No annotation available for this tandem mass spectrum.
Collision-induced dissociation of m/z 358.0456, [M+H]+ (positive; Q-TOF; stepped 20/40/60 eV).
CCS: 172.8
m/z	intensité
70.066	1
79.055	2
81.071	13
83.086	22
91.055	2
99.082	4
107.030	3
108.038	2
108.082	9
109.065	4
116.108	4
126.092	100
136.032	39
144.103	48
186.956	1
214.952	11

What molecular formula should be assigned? C15H17BrFNO3
Proposed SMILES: O=C(NC1COc2cc(F)c(Br)cc21)C1(O)CCCCC1
